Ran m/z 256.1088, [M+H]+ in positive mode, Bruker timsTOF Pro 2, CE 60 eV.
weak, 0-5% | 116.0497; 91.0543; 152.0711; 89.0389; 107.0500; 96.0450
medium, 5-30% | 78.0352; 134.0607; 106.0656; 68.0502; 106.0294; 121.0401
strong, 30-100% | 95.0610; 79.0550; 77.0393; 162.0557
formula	C14H13N3O2
smiles	O=C(Nc1cccnc1)c1cc2c([nH]c1=O)CCC2
name	2-oxo-N-(pyridin-3-yl)-1H,2H,5H,6H,7H-cyclopenta[b]pyridine-3-carboxamide
